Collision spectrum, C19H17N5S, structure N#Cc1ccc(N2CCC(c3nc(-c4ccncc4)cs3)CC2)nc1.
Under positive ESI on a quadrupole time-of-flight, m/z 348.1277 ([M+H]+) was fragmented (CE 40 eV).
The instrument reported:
348.128,100
229.080,24
184.088,15
203.064,11
136.023,10
132.056,7
202.057,7
189.049,6
163.033,6
217.080,6
215.064,6
201.049,5
CCS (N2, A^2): 174.0
